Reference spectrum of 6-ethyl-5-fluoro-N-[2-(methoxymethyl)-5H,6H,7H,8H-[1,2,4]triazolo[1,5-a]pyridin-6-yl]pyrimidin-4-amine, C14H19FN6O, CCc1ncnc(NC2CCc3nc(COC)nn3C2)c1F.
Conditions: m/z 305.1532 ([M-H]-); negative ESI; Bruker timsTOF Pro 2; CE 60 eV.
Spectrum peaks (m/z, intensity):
high [above 30% of base peak]	125.0389,140.0630
mid [5-30%]	94.0405,105.0330,118.0404,120.0561,124.0307,126.0662,139.0683,145.0648
low [below 5%]	93.0456,96.0563,119.0482,131.0485,180.0942
